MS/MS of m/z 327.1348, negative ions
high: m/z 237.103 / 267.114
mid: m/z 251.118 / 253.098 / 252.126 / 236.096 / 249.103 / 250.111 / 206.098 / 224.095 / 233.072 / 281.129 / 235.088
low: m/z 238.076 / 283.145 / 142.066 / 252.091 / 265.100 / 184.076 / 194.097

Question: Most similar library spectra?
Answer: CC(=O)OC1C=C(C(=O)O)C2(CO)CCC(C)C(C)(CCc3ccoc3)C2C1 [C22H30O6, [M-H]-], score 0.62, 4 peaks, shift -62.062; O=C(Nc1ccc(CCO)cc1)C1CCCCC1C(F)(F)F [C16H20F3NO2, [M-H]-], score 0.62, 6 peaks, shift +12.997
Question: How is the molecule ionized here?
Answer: [M-H]-
Question: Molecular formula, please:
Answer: C18H20N2O4
Question: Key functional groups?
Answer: carboxylic acid; methoxy; benzene ring; pyrimidine
Question: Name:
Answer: 3-(2-{2-[3-(methoxymethyl)phenyl]ethenyl}-4-methyl-6-oxo-1,6-dihydropyrimidin-5-yl)propanoic acid
Question: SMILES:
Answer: COCc1cccc(C=Cc2nc(C)c(CCC(=O)O)c(=O)[nH]2)c1
Question: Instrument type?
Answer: Bruker timsTOF Pro 2
Question: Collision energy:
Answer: 60 eV
Question: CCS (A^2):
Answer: 203.9
